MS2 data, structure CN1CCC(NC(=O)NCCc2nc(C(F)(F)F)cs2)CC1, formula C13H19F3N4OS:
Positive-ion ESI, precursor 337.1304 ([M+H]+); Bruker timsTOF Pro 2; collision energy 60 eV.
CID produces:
intense (30-100%)	98.097 [C6H12N+], 70.065 [C4H8N+], 148.003
moderate (5-30%)	141.103 [C7H13N2O+], 160.003 [C6H4F2NS+], 168.009 [C5H5F3NS+], 96.081 [C6H10N+], 106.977
faint (0-5%)	180.009 [C6H5F3NS+], 113.072 [C5H9N2O+], 83.073 [C5H9N+], 78.034 [C5H4N+]
